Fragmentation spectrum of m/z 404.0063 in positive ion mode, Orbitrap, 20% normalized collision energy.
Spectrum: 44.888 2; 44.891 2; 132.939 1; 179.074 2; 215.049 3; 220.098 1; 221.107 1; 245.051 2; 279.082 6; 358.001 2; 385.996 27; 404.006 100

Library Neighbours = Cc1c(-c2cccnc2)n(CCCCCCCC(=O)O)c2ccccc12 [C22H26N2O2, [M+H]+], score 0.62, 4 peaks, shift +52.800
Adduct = [M+H]+
Formula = C17H14BrN3O2S
Fragments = 385.996 C17H13BrN3OS+; 279.082 C16H13N3S+
Neutral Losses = H2O (water) to 385.996
Class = Triazoles
Smiles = n1(-c2ccc(C3CC3)c3ccccc23)c(Br)nnc1SCC(=O)O
Name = Lesinurad
